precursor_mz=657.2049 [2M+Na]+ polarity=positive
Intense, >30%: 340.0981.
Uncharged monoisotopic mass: 317.1086. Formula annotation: C17H19NO3S. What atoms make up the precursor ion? C34H38N2NaO6S2+. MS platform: Bruker timsTOF Pro 2. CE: 20/40/60 eV combined. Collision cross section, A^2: 251.2.
